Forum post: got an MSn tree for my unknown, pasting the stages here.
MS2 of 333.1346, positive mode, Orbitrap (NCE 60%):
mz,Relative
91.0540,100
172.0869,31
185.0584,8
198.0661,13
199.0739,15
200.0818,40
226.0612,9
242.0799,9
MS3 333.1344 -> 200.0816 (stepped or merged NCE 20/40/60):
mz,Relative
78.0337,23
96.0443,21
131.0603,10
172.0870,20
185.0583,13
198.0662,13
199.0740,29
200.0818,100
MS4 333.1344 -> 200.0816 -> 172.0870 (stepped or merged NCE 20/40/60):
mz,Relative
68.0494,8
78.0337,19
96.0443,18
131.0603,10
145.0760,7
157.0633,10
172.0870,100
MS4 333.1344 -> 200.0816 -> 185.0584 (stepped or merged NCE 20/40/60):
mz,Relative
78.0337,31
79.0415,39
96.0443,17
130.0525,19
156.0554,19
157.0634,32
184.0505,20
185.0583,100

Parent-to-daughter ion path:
C19H17N4O2+ -(C8H7NO)-> C11H10N3O+ -(CO)-> C10H10N3+
C19H17N4O2+ -(C8H7NO)-> C11H10N3O+ -(CH3)-> C10H7N3O+
Ion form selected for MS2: [M+H]+
Neutral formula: C19H16N4O2
Annotated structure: Cn1c(C(=O)NCc2ccccc2)cc2c(=O)n3ccccc3nc21
Assigned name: N-benzyl-1-methyl-4-oxo-1,4-dihydropyrido[1,2-a]pyrrolo[2,3-d]pyrimidine-2-carboxamide
